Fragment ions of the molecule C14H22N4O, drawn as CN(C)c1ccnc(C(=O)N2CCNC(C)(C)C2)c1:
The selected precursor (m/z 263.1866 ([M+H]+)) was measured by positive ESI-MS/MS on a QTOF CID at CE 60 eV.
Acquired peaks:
Product m/z	I(rel)
79.042	47
81.057	18
93.057	19
94.065	24
105.045	19
106.053	61
121.076	100
148.087	31
CCS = 163.0
